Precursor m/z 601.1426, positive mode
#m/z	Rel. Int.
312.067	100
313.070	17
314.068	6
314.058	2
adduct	[2M+Na]+
formula	C15H15NO3S
fragments	312.067 C15H15NNaO3S+
instrument	Bruker timsTOF Pro 2
collision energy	20 eV
ccs	244.6
